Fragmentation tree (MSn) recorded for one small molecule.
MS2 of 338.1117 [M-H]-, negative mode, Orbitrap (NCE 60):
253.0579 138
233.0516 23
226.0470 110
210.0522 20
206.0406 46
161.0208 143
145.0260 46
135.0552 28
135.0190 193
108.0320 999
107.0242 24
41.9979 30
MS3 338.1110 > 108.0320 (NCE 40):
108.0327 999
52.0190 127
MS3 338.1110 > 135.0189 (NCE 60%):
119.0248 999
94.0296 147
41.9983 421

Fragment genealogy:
C16H15F3N3O2- -(C11H11F3NO)-> C5H4N2O-
C16H15F3N3O2- -(C10H12F3N)-> C6H3N2O2-
Neutral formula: C16H16F3N3O2. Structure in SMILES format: CC(N)CC(=O)Nc1ccc(Oc2ccc(C(F)(F)F)cc2)nc1.
